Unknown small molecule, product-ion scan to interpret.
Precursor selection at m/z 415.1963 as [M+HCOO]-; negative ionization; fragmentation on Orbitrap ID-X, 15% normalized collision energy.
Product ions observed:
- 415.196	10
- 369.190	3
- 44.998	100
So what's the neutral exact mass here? 370.1980. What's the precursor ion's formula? C19H26F3N4O3-. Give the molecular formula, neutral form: C18H25F3N4O. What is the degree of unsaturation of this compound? 7. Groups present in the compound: urea, pyridine, pyrrolidine, trifluoromethyl. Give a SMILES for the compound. O=C(NCc1ccnc(N2CCCC2)c1)NC1CCC(C(F)(F)F)CC1.
